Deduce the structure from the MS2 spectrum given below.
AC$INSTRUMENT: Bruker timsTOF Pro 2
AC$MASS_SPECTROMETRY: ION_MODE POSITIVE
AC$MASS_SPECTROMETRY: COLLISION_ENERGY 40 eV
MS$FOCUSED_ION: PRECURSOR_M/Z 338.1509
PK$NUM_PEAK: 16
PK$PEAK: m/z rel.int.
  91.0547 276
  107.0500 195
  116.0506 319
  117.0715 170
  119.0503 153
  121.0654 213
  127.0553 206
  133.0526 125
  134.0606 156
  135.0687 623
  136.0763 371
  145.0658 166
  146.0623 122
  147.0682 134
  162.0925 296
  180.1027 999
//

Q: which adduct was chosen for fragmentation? [M+H]+
Monoisotopic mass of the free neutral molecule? 337.1426
What's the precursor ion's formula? C19H20N3O3+
Dominant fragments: 180.1027 C10H14NO2+; 136.0763 C8H10NO+; 135.0687 C8H9NO+
The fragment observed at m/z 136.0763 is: C8H10NO+
Loss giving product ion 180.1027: C9H6N2O
Are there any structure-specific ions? 91.0547 = benzyl/tropylium
What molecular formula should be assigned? C19H19N3O3
What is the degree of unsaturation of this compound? 12
Which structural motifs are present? phenol, nitrile, urea, benzene ring, morpholine
Structure, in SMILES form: N#Cc1cccc(CNC(=O)N2CCOC(c3cccc(O)c3)C2)c1
